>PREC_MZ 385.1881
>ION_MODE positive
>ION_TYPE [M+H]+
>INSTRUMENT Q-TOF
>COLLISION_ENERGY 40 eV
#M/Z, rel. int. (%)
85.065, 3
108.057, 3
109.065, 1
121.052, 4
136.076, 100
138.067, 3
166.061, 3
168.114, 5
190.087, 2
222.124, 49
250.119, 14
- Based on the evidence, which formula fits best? C20H24N4O4
- In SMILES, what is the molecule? COc1ccc(N2CC(C(=O)Nc3cnn(CC4CCCO4)c3)CC2=O)cc1
